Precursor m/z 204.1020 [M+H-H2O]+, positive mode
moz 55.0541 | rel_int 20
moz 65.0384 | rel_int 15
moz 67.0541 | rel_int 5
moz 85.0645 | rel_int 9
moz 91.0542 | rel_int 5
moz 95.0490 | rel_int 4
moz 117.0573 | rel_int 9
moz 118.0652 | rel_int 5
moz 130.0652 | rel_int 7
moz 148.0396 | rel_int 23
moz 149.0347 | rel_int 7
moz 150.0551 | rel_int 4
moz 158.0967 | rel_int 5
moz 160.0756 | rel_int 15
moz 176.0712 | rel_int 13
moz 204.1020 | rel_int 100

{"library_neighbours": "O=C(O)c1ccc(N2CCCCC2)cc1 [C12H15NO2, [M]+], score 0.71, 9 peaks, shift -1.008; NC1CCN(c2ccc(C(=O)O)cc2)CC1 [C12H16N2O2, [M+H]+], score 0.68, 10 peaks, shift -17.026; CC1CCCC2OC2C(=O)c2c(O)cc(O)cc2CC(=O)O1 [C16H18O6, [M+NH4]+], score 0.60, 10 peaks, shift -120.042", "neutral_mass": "221.1052", "candidate_formulas": "C12H15NO3 (+0.4 ppm), C10H17F2NS (+1.4 ppm), C7H16ClN5O (+4.3 ppm), C9H16FNO4 (-4.7 ppm)", "formula": "C12H15NO3", "fragments": "176.0712 C10H10NO2+, 160.0756 C10H10NO+, 148.0396 C8H6NO2+, 65.0384 C5H5+, 55.0541 C4H7+", "neutral_losses": "C2H4 (ethylene) to 176.0712", "groups": "carboxylic acid, alcohol, aniline nitrogen, benzene ring, piperidine", "smiles": "O=C(O)c1ccc(N2CCC(O)CC2)cc1", "name": "4-(4-hydroxypiperidin-1-yl)benzoic acid", "instrument": "Orbitrap ID-X", "collision_energy": "merged NCE 20/45/60"}
